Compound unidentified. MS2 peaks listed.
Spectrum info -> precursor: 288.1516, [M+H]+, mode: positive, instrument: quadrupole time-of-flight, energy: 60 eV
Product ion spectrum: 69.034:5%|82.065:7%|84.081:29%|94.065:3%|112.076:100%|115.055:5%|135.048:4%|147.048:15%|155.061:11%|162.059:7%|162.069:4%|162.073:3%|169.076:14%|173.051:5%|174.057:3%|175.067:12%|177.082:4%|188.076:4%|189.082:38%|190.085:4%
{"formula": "C16H18FN3O", "smiles": "CN(CCN1CCCC1=O)c1ccnc2c(F)cccc12", "name": "1-{2-[(8-fluoroquinolin-4-yl)(methyl)amino]ethyl}pyrrolidin-2-one"}
